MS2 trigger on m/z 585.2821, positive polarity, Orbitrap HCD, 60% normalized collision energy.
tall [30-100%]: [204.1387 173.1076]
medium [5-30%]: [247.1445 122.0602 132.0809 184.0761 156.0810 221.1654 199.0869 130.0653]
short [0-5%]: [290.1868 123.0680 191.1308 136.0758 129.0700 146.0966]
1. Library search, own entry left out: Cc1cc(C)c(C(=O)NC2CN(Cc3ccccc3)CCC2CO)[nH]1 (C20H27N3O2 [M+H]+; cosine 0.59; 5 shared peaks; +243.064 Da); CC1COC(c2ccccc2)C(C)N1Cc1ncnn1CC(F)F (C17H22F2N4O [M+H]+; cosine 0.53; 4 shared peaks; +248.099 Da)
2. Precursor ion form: [M+H]+
3. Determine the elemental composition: C32H36N6O5
4. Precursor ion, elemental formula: C32H37N6O5+
5. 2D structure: n1cc(OC)ccc1C1(CNC(=O)C(C)(Cc2c[nH]c3ccccc23)NC(=O)Nc2ccc([N+](=O)[O-])cc2)CCCCC1
